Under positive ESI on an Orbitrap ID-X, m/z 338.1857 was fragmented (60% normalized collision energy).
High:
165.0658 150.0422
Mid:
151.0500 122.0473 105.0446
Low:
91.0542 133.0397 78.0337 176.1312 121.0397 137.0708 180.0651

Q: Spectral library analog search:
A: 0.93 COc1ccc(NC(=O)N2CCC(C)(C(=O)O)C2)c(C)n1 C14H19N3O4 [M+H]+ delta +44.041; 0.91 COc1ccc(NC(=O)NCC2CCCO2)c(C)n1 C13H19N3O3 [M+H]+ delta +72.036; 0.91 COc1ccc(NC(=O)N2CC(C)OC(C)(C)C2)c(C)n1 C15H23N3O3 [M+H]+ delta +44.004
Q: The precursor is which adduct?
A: [M+H]+
Q: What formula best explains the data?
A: C20H23N3O2
Q: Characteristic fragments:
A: 91.0542 = benzyl/tropylium
Q: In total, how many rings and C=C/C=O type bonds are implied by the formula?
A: 11
Q: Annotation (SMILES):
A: COc1ccc(NC(=O)N2CC3(CCC3)C2c2ccccc2)c(C)n1
